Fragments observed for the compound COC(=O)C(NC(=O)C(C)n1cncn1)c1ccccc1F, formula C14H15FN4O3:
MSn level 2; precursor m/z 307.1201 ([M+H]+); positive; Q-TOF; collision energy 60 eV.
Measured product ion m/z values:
above 30% of base peak at m/z 139.0559,109.0451,103.0545,77.0386,124.0561.
5-30% at m/z 123.0610,123.0245,105.0338,91.0543,135.0483,70.0401,95.0293,150.0717,97.0450,111.0607,133.0449,96.0367.
below 5% at m/z 122.0409,102.0462,83.0290.
CCS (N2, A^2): 172.9
